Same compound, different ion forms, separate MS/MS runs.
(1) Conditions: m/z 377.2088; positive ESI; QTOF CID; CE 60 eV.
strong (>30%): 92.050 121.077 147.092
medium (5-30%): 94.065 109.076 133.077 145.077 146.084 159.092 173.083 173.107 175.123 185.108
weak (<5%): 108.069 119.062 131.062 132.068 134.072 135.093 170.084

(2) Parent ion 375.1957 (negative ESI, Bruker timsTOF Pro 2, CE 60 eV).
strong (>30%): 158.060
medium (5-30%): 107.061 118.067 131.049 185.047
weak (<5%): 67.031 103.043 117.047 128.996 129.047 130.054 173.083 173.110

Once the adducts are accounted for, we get 376.2015 from 377.2088 as [M+H]+; 376.2030 from 375.1957 as [M-H]-.
- What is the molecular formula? C21H24N6O
- Write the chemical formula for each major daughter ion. from the [M-H]- precursor, 185.047 C9H5N4O-; 158.060 C10H8NO-; 131.049 C9H7O-; 118.067 C8H8N-; 107.061 C6H7N2-
- Top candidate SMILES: Cc1ccc(N2CCC(C(=O)Nc3ccc(-c4ncn(C)n4)cc3)CC2)nc1
